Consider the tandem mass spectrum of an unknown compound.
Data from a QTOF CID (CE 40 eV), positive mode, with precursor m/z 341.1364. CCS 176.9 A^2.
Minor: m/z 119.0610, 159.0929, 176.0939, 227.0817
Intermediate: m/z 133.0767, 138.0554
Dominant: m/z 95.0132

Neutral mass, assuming [M+H]+: 341.1364 - 1.0073 = 340.1291 Da.
How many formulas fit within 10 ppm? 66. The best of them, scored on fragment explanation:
C11H19F3N6OS -0.6 ppm, 100%
C16H16N6O3 +2.2 ppm, 100%
C11H17ClN10O +4.7 ppm, 100%
C10H17N10O2P +5.2 ppm, 100%
Result: C16H16N6O3 (+2.2 ppm, RDBE 12). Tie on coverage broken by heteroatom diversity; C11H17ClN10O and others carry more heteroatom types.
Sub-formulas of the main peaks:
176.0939 C8H10N5+, loss of C8H7NO3
138.0554 C7H8NO2+, loss of C9H9N5O
133.0767 C8H9N2+, loss of C8H8N4O3
95.0132 C5H3O2+, loss of C11H14N6O
Structural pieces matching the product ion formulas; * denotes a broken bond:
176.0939 *Nc1cccc(-c2nnnn2C)c1
138.0554 *C(C)NC(=O)c1ccco1
95.0132 *C(=O)c1ccco1
This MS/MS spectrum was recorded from c1ccc(C(=O)NC(C)C(=O)Nc2cccc(-c3nnnn3C)c2)o1, which has the formula C16H16N6O3.
